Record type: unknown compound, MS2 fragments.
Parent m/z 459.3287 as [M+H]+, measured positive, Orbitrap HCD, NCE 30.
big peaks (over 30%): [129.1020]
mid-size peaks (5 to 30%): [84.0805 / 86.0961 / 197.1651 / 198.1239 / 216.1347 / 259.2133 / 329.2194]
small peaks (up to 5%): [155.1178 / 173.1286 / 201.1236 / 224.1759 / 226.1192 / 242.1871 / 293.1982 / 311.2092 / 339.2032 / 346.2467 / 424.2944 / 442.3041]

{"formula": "C21H42N6O5", "smiles": "CC(C)CC(N)C(=O)NC(CO)C(=O)NC(CCCCN)C(=O)NC(CC(C)C)C(N)=O"}
